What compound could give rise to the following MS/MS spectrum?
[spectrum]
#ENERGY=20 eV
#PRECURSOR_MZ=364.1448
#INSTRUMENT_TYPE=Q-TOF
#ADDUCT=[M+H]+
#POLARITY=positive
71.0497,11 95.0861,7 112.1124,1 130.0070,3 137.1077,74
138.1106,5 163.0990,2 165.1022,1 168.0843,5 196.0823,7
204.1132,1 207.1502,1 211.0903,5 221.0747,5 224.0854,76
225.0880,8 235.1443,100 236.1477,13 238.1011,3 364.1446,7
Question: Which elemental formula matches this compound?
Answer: C16H21N5O3S
Question: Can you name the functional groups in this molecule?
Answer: amide
Question: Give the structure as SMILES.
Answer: n1oc(C2CCCO2)nc1C1(NC(=O)c2csnn2)CCCCCC1
